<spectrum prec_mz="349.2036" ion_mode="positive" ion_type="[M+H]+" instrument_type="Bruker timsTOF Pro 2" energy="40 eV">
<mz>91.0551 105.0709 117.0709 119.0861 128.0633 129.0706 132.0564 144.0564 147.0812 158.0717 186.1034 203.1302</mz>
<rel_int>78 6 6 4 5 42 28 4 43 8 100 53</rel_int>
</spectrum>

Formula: C21H24N4O
Groups: amide; aniline nitrogen; nitrile; benzene ring; pyridine; pyrrolidine
Smiles: N#Cc1ccc(NCC2CCCN2C(=O)CCCc2ccccc2)cn1
